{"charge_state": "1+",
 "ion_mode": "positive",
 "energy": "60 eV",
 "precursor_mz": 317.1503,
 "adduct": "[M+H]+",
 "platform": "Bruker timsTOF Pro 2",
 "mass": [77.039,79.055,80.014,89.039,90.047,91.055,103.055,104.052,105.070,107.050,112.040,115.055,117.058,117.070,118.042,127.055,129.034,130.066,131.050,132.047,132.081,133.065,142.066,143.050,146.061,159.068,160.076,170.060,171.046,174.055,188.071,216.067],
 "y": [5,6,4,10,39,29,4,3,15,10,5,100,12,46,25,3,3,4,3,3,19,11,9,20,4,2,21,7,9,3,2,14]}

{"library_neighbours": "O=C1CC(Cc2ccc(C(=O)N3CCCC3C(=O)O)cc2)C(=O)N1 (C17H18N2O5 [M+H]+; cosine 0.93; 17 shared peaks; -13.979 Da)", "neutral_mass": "316.1423", "formula": "C17H20N2O4", "diagnostic_ions": "91.055 = benzyl/tropylium", "smiles": "O=C1CC(Cc2ccc(C(=O)N3CCCC3CO)cc2)C(=O)N1"}
